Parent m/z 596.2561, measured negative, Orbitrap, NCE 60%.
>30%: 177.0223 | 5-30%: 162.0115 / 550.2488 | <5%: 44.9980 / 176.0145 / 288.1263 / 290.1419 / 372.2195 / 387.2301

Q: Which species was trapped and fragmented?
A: [M+HCOO]-
Q: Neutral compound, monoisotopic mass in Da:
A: 551.2583
Q: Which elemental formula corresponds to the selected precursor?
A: C32H40Cl2N5O2-
Q: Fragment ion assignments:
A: 550.2488 C31H38Cl2N5-; 177.0223 C9H6ClN2-; 162.0115 C9H5ClN-
Q: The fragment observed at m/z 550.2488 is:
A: C31H38Cl2N5-
Q: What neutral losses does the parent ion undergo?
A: CH2O2 (formic acid from the adduct) to 550.2488
Q: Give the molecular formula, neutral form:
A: C31H39Cl2N5
Q: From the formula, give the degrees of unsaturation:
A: 14
Q: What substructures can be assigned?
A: tertiary amine, aniline nitrogen, benzene ring, pyridine, aryl chloride
Q: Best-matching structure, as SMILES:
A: CN(CCCCCCNc1ccnc2cc(Cl)ccc12)CCCCCCNc1ccnc2cc(Cl)ccc12
